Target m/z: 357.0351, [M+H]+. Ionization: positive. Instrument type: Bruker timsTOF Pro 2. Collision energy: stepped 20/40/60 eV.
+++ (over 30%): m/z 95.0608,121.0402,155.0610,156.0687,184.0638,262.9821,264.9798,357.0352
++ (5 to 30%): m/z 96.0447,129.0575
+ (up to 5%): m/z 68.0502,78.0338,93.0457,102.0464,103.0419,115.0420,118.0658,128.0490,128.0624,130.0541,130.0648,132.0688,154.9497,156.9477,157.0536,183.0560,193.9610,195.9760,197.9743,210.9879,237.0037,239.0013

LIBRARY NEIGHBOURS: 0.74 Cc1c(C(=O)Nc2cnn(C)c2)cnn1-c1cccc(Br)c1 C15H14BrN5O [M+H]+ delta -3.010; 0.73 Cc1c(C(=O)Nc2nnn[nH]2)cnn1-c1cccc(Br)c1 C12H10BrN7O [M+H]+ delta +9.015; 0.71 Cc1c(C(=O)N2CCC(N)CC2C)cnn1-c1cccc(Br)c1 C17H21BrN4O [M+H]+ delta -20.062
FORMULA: C16H13BrN4O
PRECURSOR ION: C16H14BrN4O+
FRAGMENTS: 262.9821 C11H8BrN2O+; 184.0638 C11H8N2O+; 156.0687 C10H8N2+; 155.0610 C10H7N2+; 121.0402 C6H5N2O+
SMILES: Cc1c(C(=O)Nc2cccnc2)cnn1-c1ccc(Br)cc1
